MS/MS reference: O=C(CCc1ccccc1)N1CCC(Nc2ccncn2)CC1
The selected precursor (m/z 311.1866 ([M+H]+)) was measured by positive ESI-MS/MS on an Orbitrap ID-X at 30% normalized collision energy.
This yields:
+++ (> 30 %): [161.096 [C11H13O+]	134.071 [C7H8N3+]]
++ (5–30 %): [311.187 [C18H23N4O+]	178.123 [C11H16NO+]	152.082	122.071 [C6H8N3+]	96.055 [C4H6N3+]]
+ (≤ 5 %): [279.126	108.055 [C5H6N3+]	70.065 [C4H8N+]]
